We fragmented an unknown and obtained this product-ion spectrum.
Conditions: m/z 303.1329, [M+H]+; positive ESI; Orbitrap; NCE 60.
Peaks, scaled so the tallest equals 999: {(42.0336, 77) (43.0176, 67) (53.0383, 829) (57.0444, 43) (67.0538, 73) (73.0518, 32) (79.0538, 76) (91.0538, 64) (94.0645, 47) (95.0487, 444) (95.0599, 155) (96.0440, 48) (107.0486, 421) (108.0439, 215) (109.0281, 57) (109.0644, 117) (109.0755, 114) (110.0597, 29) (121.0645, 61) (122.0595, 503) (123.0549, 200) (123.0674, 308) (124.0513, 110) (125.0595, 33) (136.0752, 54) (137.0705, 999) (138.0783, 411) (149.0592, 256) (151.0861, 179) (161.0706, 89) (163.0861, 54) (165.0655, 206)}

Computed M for [M+H]+: 303.1329 - 1.0073 = 302.1256
19 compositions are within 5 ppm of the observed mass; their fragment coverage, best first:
C10H19N6O3P 0.0 ppm, 100%
C9H15FN8O3 +1.7 ppm, 100%
C16H18N2O4 -3.4 ppm, 100%
C14H17F3N2O2 +4.7 ppm, 100%
C11H19ClN6O2 -0.6 ppm, 99%
Candidate C16H18N2O4 preferred (-3.4 ppm, RDBE 9); candidates such as C10H19N6O3P achieve the same coverage only with more heteroatom kinds.
My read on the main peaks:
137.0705 C7H9N2O+, loss of C9H10O3
122.0595 C7H8NO+, loss of C9H11NO3
107.0486 C7H7O+, loss of C9H12N2O3
95.0487 C6H7O+, loss of C10H12N2O3
53.0383 C4H5+, loss of C12H14N2O4
Parts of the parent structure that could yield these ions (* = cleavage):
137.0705 *NN=C(C)c1ccc(C)o1
122.0595 *N=C(C)c1ccc(C)o1
107.0486 *c1ccc(OC)cc1
ID: c1(C(C)=NNC(=O)COc2ccc(OC)cc2)ccc(C)o1  FORMULA: C16H18N2O4
